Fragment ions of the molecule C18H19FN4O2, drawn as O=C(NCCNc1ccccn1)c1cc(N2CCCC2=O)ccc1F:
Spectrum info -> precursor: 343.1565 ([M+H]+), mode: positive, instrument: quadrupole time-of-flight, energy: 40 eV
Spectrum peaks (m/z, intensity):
+++ (>30%): 206.062 [C11H9FNO2+]; 249.104 [C13H14FN2O2+]; 121.076 [C7H9N2+]; 205.078 [C11H10FN2O+]
++ (5-30%): 305.140 [C18H17N4O+]; 178.067 [C10H9FNO+]; 95.060 [C5H7N2+]; 325.145 [C18H18FN4O+]; 150.035 [C8H5FNO+]
+ (<5%): 78.034 [C5H4N+]
Collision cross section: 181.7
